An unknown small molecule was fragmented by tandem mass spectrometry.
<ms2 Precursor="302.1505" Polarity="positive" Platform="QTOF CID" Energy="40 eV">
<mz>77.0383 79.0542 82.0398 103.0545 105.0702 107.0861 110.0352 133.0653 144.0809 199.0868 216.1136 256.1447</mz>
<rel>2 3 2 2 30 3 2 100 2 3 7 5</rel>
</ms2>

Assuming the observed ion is [M+H]+, M is 302.1505 - 1.0073 = 301.1432 Da.
Entry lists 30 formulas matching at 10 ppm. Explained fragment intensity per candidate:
C16H19N3O3 +1.9 ppm, 100%
C10H20N7O2P +5.4 ppm, 100%
C9H16FN9O2 +7.1 ppm, 100%
Result: C16H19N3O3 (+1.9 ppm, RDBE 9). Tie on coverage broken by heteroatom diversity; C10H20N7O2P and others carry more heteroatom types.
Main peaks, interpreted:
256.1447 C15H18N3O+, loss of formic acid (or H2O + CO) (CH2O2)
216.1136 C12H14N3O+, loss of C4H6O2
199.0868 C12H11N2O+, loss of C4H9NO2
133.0653 C9H9O+, loss of C7H11N3O2
107.0861 C8H11+, loss of C8H9N3O3
105.0702 C8H9+, loss of C8H11N3O3
Fragment-to-structure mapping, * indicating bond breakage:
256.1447 *C(C)(C)n1cc(NC(=O)c2cc(C)cc(C)c2)cn1
216.1136 *n1cc(NC(=O)c2cc(C)cc(C)c2)cn1
133.0653 *C(=O)c1cc(C)cc(C)c1
107.0861 *c1cc(C)cc(C)c1
Solution: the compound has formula C16H19N3O3 and SMILES OC(=O)C(C)(C)n1cc(NC(=O)c2cc(C)cc(C)c2)cn1.
